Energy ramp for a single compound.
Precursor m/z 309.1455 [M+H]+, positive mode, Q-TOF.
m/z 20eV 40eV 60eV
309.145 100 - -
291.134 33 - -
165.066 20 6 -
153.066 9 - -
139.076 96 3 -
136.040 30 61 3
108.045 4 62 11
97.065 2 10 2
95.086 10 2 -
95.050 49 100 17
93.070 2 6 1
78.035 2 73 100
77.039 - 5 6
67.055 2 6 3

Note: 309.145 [C15H21N2O5+] is the top peak at low CE, replaced by 78.035 [C5H4N+] once the energy is high.
Formula	C15H20N2O5
Smiles	N(CC(C(=O)O)C1CCOCC1)C(=O)c1ncccc1OC
